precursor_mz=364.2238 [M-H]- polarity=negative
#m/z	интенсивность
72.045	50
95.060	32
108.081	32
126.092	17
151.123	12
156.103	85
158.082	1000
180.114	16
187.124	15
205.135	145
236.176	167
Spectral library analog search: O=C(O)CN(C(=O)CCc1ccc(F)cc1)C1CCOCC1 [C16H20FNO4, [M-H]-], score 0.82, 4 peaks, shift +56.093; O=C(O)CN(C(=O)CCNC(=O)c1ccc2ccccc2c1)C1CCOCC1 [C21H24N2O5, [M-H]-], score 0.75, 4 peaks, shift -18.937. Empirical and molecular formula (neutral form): C19H31N3O4. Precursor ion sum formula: C19H30N3O4-. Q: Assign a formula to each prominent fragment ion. 236.176 C13H22N3O-; 205.135 C12H17N2O-; 158.082 C7H12NO3-; 156.103 C8H14NO2-; 72.045 C3H6NO-. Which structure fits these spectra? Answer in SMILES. Cc1nn(CC(C)C)c(C)c1CCC(=O)N(CC(=O)O)C1CCOCC1. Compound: 2-{3-[3,5-dimethyl-1-(2-methylpropyl)-1H-pyrazol-4-yl]-N-(oxan-4-yl)propanamido}acetic acid. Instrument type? Bruker timsTOF Pro 2. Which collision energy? 40 eV. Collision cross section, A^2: 204.2.
